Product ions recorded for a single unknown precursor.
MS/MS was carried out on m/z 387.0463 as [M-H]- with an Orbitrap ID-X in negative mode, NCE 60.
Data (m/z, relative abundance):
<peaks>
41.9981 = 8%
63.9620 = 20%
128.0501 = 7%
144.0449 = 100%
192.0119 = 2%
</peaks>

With [M-H]- as the ion type, we get M = 387.0463 + 1.0073 = 388.0536.
Mass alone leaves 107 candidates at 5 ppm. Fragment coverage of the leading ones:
C11H13FN8O3S2 -0.1 ppm, 100%
C13H16F4N2O3S2 -0.7 ppm, 100%
C18H16N2O4S2 -4.1 ppm, 100%
Tied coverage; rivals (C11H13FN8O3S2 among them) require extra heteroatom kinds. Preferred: C18H16N2O4S2, -4.1 ppm, RDBE 12.
Subformula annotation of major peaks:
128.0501 C9H6N-, loss of C9H9NO4S2
63.9620 O2S-, loss of C18H15N2O2S
41.9981 CNO-, loss of C17H15NO3S2; cyanate
Substructure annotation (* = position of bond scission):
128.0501 *c1cccc2ncccc12
The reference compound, C[S+]([O-])Cc1cccc(C(=O)NS(=O)(=O)c2cccc3ncccc23)c1, has the formula C18H16N2O4S2.
